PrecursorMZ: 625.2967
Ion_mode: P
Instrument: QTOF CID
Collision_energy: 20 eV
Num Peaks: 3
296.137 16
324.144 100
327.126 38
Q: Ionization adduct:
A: [2M+Na]+
Q: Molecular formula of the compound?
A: C15H19N5O2
Q: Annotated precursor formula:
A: C30H38N10NaO4+
Q: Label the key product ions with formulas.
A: 324.144 C15H19N5NaO2+
Q: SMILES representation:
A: CCc1ccc(-c2nnn(CC(=O)N3CCOCC3)n2)cc1
Q: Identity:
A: 2-[5-(4-ethylphenyl)-2H-1,2,3,4-tetrazol-2-yl]-1-(morpholin-4-yl)ethan-1-one
